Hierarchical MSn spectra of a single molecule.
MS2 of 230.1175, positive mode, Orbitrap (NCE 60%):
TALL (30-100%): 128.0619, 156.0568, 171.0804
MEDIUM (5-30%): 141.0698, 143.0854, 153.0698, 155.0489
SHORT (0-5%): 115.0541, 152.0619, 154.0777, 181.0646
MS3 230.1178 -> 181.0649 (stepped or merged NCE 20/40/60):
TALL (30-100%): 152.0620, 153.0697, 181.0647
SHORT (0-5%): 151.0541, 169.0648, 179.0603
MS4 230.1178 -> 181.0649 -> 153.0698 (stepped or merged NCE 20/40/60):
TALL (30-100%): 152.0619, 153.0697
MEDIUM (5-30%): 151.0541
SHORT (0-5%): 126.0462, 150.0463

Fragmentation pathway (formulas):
C14H16NO2+ -(CH7NO)-> C13H9O+ -(CO)-> C12H9+
- What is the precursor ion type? [M+H]+
- Chemical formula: C14H15NO2
- Predicted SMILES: COC(=O)CC(N)c1cccc2ccccc12
- What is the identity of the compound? Methyl (3R)-3-amino-3-(naphthalen-1-yl)propanoate
